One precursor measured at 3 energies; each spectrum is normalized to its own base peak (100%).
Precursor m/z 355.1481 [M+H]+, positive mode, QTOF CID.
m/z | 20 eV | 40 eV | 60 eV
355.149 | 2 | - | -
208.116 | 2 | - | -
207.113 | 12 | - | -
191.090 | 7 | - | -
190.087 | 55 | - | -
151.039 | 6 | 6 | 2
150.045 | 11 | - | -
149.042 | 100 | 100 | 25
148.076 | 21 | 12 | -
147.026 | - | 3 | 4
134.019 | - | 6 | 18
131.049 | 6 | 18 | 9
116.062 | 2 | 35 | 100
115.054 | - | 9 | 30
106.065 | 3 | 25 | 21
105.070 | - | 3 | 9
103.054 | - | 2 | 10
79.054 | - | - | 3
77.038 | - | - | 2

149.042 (C9H9S+) is most intense at low collision energy but is overtaken by 116.062 (C9H8+) at high collision energy.
Write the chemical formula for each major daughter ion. 207.113 C11H15N2O2+, 190.087 C11H12NO2+, 149.042 C9H9S+, 148.076 C9H10NO+, 134.019 C8H6S+, 131.049 C9H7O+, 116.062 C9H8+, 115.054 C9H7+. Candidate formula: C20H22N2O2S. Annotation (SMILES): c1cccc2c1C(NC(=O)CC(NC(C)=O)c1ccccc1)CCS2.
